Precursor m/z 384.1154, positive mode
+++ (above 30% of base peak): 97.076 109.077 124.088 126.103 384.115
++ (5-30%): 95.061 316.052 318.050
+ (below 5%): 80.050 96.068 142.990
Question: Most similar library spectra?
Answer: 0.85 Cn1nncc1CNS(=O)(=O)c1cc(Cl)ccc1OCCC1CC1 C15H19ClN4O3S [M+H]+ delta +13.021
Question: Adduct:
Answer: [M+H]+
Question: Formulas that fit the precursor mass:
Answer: C9H20F3N5O6S (-1.3 ppm), C11H21ClF3N3O6 (+2.7 ppm), C10H24F2N3O6PS (-2.7 ppm), C17H22ClN3O3S (+2.8 ppm), C17H16F3N3O4 (-3.0 ppm); 137 CHNOPSFCl formulas within 10 ppm
Question: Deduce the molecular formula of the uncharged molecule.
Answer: C17H22ClN3O3S
Question: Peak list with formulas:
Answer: 316.052 C12H15ClN3O3S+, 126.103 C6H12N3+, 124.088 C6H10N3+, 109.077 C6H9N2+, 97.076 C5H9N2+, 96.068 C5H8N2+, 95.061 C5H7N2+, 80.050 C5H6N+
Question: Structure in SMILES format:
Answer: Cc1cc(CNS(=O)(=O)c2cc(Cl)ccc2OCC2CCC2)n(C)n1
Question: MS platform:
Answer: Bruker timsTOF Pro 2
Question: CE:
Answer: 20/40/60 eV combined
Question: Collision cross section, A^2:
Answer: 191.9
